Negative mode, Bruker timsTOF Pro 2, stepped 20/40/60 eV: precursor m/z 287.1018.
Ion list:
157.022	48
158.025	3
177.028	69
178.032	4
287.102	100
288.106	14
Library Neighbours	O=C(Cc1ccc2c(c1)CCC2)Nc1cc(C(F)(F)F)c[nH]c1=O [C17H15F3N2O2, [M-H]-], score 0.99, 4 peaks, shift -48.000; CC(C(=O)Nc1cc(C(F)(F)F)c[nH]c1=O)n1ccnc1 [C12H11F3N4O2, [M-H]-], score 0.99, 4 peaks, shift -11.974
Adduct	[M-H]-
Candidate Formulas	C14H19F2O2P (0.0 ppm), C13H15F3N2O2 (+1.8 ppm), C10H17ClN6O2 (-3.7 ppm), C10H22ClFN2O2S (+5.6 ppm), C13H21ClN2OS (+9.6 ppm); 33 CHNOPSFCl formulas within 10 ppm
Formula	C13H15F3N2O2
Smiles	c1c(C(F)(F)F)c[nH]c(=O)c1NC(=O)C1CCCCC1
Name	N-[2-oxo-5-(trifluoromethyl)-1,2-dihydropyridin-3-yl]cyclohexanecarboxamide
